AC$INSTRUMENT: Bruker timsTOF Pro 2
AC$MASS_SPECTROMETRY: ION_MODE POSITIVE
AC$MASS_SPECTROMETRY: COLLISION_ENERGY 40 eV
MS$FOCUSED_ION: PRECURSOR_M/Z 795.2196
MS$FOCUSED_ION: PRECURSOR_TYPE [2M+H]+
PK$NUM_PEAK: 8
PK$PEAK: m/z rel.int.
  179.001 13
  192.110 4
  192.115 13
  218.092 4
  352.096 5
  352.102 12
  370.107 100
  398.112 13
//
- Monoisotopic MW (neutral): 397.1054
- Formula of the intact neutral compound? C18H16ClN7O2
- Fragmentation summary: 398.112 C18H17ClN7O2+
- Structure, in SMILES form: Cc1c(NC(=O)c2ccc(-n3cnnn3)cc2Cl)cccc1N1CCNC1=O
